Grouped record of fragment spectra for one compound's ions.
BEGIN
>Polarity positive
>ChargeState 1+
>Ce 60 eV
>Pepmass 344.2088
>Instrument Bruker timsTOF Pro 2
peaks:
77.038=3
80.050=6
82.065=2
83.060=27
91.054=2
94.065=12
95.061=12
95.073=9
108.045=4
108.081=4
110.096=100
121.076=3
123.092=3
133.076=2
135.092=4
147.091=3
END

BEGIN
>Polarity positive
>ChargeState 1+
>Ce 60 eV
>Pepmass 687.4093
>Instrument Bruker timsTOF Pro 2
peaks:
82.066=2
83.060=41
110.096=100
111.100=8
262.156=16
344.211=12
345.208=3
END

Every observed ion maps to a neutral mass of 343.2015 from 344.2088 as [M+H]+; 343.2010 from 687.4093 as [2M+H]+.
Formula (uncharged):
C18H25N5O2
Key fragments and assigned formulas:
from the [2M+H]+ precursor, 262.156 C14H20N3O2+; 110.096 C7H12N+; 83.060 C4H7N2+
Structure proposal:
CN1CCCC(CNC(=O)c2cc(C3CC3)no2)C1c1cncn1C
